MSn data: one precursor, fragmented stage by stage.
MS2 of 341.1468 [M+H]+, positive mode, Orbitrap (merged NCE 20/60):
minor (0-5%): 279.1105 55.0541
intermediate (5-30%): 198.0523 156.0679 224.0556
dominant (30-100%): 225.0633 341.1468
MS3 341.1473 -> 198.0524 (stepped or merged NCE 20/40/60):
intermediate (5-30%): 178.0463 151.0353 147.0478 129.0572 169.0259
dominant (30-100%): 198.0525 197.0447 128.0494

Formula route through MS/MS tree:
C17H20F3N2O2+ -(C7H13NO2)-> C10H7F3N+
{"formula": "C17H19F3N2O2", "smiles": "OCCOC1CCN(c2ccnc3cc(C(F)(F)F)ccc23)CC1"}
